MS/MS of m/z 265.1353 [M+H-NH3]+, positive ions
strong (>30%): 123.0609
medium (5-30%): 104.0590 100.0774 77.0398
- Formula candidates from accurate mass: C7H20FN9S (-0.2 ppm), C11H21F2N3O3 (-1.9 ppm), C14H20FN3O2 (+2.2 ppm), C14H23N3OS (-5.7 ppm), C17H19N3O (+6.3 ppm); 13 CHNOPSFCl formulas within 10 ppm
- What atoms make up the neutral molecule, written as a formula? C14H20FN3O2
- Peak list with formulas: 123.0609 C8H8F+; 100.0774 C5H10NO+
- Which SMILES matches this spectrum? CC(C)(CNC(=O)NCCc1ccc(F)cc1)C(N)=O
- Instrument: Bruker timsTOF Pro 2
- Which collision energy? 40 eV
- CCS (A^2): 161.8
